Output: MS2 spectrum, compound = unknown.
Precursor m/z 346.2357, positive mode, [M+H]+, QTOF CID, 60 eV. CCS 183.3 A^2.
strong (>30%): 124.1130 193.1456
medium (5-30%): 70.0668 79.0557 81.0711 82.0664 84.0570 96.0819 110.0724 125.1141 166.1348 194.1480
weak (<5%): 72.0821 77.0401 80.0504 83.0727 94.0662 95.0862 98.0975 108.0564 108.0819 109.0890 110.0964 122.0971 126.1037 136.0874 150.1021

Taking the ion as [M+H]+, the neutral mass is 346.2357 - 1.0073 = 345.2284 Da.
Elemental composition C17H27N7O (+2.1 ppm, RDBE 8), picked from 17 formulas within 10 ppm.
Peak-by-peak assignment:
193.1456 C10H17N4+, loss of C7H11N3O
124.1130 C8H14N+, loss of C9H14N6O
96.0819 C6H10N+, loss of C11H18N6O
84.0570 C3H6N3+, loss of C14H22N4O
82.0664 C5H8N+, loss of C12H20N6O
81.0711 C6H9+, loss of C11H19N7O
70.0668 C4H8N+, loss of C13H20N6O
Fragments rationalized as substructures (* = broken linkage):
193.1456 *C(C)N1CCCC(Cn2cncn2)C1
124.1130 *CC1CCCN(C(*)C)C1
96.0819 *CC1CCCN(*)C1
84.0570 *Cn1cncn1
So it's CC(C(=O)Nc1ccnn1C(C)C)N1CCCC(Cn2cncn2)C1, which fits C17H27N7O.
